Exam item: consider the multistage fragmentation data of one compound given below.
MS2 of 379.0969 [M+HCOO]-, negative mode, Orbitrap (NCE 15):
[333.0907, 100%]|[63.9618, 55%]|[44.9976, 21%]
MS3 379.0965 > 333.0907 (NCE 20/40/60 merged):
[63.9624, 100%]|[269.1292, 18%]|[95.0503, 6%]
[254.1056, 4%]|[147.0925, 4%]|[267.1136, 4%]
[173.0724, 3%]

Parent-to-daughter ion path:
C17H19N2O6S- -(CH2O2)-> C16H17N2O4S-
1. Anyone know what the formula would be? C16H18N2O4S
2. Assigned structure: Cc1cc(C(=O)Nc2ccc(N3CCCS3(=O)=O)cc2)c(C)o1
